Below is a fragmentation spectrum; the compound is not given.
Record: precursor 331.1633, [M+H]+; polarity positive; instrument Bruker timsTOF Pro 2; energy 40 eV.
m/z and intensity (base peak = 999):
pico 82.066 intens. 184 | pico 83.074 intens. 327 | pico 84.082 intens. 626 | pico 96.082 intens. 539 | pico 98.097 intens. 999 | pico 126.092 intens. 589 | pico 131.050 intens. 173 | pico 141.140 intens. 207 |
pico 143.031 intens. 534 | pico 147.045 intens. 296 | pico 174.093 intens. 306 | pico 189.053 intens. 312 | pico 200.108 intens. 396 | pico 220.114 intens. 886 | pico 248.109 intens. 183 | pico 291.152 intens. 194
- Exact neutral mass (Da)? 330.1555
- Parent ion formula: C16H22F3N2O2+
- Assign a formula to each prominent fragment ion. 126.092 C7H12NO+, 98.097 C6H12N+, 96.082 C6H10N+, 84.082 C5H10N+, 83.074 C5H9N+
- Can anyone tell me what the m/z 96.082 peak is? C6H10N+
- What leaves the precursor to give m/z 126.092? C9H10F3NO
- What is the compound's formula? C16H21F3N2O2
- Sum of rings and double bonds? 6
- What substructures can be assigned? amide; secondary amine; benzene ring; pyrrolidine; trifluoromethyl
- Candidate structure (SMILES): CNCC1CCN(C(=O)C(C)Oc2ccccc2C(F)(F)F)C1
